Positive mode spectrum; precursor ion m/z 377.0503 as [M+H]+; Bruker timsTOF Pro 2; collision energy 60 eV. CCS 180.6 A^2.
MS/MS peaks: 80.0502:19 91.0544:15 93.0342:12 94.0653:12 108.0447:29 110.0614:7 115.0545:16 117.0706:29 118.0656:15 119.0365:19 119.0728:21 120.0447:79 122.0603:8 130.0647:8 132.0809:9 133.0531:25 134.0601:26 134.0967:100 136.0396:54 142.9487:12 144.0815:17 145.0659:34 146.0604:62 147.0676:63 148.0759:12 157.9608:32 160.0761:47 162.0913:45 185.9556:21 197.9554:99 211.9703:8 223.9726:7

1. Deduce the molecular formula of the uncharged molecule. C17H17BrN2O3
2. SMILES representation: C1N(C(=O)c2cc(C3CC3)no2)c2ccc(Br)cc2OC1(C)C
